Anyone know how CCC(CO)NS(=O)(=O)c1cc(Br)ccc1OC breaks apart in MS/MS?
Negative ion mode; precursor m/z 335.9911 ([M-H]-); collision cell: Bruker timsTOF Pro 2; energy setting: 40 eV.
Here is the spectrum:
high:
185.932 78.919 [Br-]
mid:
263.936 263.931 218.912 [C6H4BrO2S-] 200.955 184.947 169.936 [C6H3BrO-] 154.949 [C6H4Br-] 77.966 [NO2S-]
